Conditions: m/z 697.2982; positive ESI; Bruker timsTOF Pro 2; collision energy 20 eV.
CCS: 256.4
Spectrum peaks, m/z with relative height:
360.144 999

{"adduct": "[2M+Na]+", "formula": "C18H19N5O2", "precursor_ion": "C36H38N10NaO4+"}
